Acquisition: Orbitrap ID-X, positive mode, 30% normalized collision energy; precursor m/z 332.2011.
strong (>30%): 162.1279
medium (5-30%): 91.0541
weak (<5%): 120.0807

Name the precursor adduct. [M+H]+
Neutral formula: C23H25NO
Annotate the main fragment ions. 162.1279 C11H16N+; 91.0541 C7H7+
Hallmark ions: 91.0541 = benzyl/tropylium
Unsaturation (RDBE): 12
Groups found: ketone, tertiary amine, benzene ring
Translate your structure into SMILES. N(CCC(=O)c1ccc2ccccc2c1)(Cc1ccccc1)C(C)C
